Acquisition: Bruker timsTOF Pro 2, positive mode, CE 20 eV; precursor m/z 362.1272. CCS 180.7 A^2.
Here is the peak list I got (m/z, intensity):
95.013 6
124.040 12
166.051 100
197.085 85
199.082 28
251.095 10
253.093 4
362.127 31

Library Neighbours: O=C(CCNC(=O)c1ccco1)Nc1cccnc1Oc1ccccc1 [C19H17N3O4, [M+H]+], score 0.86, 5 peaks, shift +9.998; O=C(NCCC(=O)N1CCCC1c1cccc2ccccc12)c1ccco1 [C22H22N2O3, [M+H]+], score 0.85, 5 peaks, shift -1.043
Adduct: [M+H]+
Neutral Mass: 361.1193
Formula: C18H20ClN3O3
Fragments: 197.085 C10H14ClN2+, 166.051 C8H8NO3+, 124.040 C6H6NO2+
Smiles: O=C(NCCC(=O)N1CCN(c2ccc(Cl)cc2)CC1)c1ccoc1
